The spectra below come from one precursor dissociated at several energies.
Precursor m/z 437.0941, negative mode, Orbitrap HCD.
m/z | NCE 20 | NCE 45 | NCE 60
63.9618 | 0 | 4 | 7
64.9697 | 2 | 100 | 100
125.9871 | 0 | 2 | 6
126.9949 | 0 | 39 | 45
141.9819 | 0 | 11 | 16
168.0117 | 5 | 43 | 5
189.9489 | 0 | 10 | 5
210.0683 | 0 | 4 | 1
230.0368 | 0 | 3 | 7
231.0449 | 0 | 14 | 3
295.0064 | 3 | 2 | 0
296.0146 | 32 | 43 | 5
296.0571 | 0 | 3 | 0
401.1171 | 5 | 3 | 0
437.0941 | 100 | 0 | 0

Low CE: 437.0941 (C20H22ClN2O5S-) most intense. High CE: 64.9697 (HO2S-) most intense.
1. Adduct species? [M-H]-
2. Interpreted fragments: 296.0146 C13H11ClNO3S-, 189.9489 C6H3ClO3S-, 168.0117 C7H6NO2S-, 64.9697 HO2S-
3. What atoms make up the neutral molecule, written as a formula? C20H23ClN2O5S
4. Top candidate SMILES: O=C(COc1ccc(S(=O)(=O)NCc2ccccc2)cc1Cl)NCC1CCCO1
